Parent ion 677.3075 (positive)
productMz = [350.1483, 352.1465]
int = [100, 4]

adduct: [2M+Na]+
neutral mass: 327.1583
formula: C18H21N3O3
fragments: 350.1483 C18H21N3NaO3+
instrument: Bruker timsTOF Pro 2
collision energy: 20 eV
ccs: 248.6
